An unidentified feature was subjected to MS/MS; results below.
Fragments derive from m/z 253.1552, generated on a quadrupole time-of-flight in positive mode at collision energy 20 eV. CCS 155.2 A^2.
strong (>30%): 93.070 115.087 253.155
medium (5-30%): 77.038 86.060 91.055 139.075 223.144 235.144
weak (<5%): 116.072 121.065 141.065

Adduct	[M+H]+
Neutral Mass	252.1474
Precursor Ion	C13H21N2O3+
Fragments	235.144 C13H19N2O2+; 139.075 C8H11O2+; 115.087 C5H11N2O+; 93.070 C7H9+; 91.055 C7H7+
Neutral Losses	H2O (water) to 235.144
Formula	C13H20N2O3
Rdbe	5
Groups	amide
Smiles	C(=O)(NC)C1CN(C(=O)C2CC23CCOCC3)C1
